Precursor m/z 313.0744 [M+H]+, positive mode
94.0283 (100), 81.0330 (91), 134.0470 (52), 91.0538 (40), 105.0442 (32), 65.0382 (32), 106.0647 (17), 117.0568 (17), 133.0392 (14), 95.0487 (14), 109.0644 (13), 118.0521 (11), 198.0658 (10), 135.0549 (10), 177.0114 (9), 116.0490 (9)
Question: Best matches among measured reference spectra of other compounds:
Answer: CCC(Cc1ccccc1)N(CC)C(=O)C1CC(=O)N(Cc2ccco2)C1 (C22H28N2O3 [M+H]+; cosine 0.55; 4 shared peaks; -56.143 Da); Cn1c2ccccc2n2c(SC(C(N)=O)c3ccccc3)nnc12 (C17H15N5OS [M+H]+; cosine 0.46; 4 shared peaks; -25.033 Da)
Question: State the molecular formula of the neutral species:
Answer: C15H12N4O2S
Question: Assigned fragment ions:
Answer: 95.0487 C6H7O+, 91.0538 C7H7+, 65.0382 C5H5+
Question: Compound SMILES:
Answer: CCOc1cccc(-c2nn3c(-c4ccco4)nnc3s2)c1
Question: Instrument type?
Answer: Orbitrap ID-X
Question: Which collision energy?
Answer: NCE 60%
